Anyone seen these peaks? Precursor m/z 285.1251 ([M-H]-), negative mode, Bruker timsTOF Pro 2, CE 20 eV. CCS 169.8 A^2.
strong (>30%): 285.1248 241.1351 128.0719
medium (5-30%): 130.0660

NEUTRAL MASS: 286.1317
FORMULA: C16H18N2O3
PRECURSOR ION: C16H17N2O3-
FRAGMENTS: 241.1351 C15H17N2O-; 130.0660 C9H8N-; 128.0719 C6H10NO2-
SMILES: O=C(O)C1CCCN(C(=O)Cn2ccc3ccccc32)C1
